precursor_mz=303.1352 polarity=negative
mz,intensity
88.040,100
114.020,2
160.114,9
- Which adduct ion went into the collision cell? [M-H]-
- Formulas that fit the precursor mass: C16H20N2O4 (+0.6 ppm), C14H25FN2S2 (-6.1 ppm), C16H21ClN4 (-9.9 ppm); 29 CHNOPSFCl formulas within 10 ppm
- Proposed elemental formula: C16H20N2O4
- Key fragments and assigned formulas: 160.114 C11H14N-; 88.040 C3H6NO2-
- What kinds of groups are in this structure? carboxylic acid, amide, lactam, benzene ring
- Compound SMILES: Cc1ccc(N2CCC(C(=O)NC(C)C(=O)O)C2=O)cc1C
- MS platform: Bruker timsTOF Pro 2
- CE: 40 eV
- CCS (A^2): 249.3
